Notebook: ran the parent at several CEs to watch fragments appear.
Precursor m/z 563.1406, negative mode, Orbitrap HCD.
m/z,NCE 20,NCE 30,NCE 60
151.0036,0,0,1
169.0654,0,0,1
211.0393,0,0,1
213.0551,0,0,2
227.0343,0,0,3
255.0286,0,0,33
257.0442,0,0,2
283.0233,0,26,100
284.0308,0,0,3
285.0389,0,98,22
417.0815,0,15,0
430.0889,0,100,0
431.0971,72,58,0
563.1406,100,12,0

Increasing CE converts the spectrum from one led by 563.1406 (C26H27O14-) to one led by 283.0233 (C15H7O6-).
{"adduct": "[M-H]-", "fragments": "431.0971 C21H19O10-, 430.0889 C21H18O10-, 417.0815 C20H17O10-, 285.0389 C15H9O6-, 283.0233 C15H7O6-, 255.0286 C14H7O5-", "formula": "C26H28O14", "name": "Kaenpferol 3-xyloside 7-rhamnoside", "smiles": "CC1OC(Oc2cc(O)c3c(=O)c(OC4OCC(O)C(O)C4O)c(-c4ccc(O)cc4)oc3c2)C(O)C(O)C1O", "reported_from": "Vicia faba, Lotus tenuis, Lotus hirsutus, Lotus edulis"}
